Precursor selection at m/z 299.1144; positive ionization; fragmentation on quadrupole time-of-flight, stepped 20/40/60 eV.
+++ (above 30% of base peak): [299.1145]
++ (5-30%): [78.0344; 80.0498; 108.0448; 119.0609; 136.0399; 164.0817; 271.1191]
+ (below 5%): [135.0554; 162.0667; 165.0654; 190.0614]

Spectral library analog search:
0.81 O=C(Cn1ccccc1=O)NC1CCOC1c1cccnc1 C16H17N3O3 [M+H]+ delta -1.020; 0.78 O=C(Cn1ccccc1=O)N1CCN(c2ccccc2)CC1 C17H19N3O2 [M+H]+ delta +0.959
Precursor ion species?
[M+H]+
Composition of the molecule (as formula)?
C15H14N4O3
Peak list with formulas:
271.1191 C14H15N4O2+, 164.0817 C8H10N3O+, 162.0667 C8H8N3O+, 136.0399 C7H6NO2+, 119.0609 C7H7N2+, 108.0448 C6H6NO+, 80.0498 C5H6N+, 78.0344 C5H4N+
What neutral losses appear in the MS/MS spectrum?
CO (carbon monoxide) to 271.1191
Report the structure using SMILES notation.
c1(-c2cc(NC(=O)c3ccn(C)c(=O)c3)n(C)n2)ccco1
Which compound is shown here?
N-[3-(furan-2-yl)-1-methyl-1H-pyrazol-5-yl]-1-methyl-2-oxo-1,2-dihydropyridine-4-carboxamide
